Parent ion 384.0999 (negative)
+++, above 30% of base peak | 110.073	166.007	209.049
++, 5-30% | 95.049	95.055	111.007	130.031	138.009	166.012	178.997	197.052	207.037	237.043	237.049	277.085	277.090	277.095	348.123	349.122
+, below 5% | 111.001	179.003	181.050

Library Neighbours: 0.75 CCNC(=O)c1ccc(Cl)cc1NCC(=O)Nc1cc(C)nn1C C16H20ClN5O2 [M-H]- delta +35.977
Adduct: [M+Cl]-
Formula: C16H20ClN5O2
Fragments: 348.123 C16H19ClN5O2-, 277.085 C13H14ClN4O-, 209.049 C10H10ClN2O-, 166.007 C8H5ClNO-, 130.031 C8H4NO-, 111.001 C6H4Cl-, 110.073 C5H8N3-
Smiles: CCNC(=O)c1cc(Cl)ccc1NCC(=O)Nc1cc(C)nn1C
Name: 5-chloro-2-({[(1,3-dimethyl-1H-pyrazol-5-yl)carbamoyl]methyl}amino)-N-ethylbenzamide
Instrument: Bruker timsTOF Pro 2
Collision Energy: 40 eV
Ccs: 190.2
